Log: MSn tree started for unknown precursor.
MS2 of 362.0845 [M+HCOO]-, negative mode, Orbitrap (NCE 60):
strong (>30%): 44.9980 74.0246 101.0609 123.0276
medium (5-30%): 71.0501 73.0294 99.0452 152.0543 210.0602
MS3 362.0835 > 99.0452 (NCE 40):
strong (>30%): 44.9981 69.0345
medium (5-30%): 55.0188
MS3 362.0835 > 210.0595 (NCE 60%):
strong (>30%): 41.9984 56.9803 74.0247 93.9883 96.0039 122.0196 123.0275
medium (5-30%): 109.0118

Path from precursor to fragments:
C15H21ClNO5S- -(C10H14ClNO3S)-> C5H7O2-
C15H21ClNO5S- -(C5H9ClO3)-> C10H12NO2S-
Candidate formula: C14H20ClNO3S
Can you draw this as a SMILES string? O=C(NCCCCc1ccc(Cl)s1)C(O)C1(O)CCC1
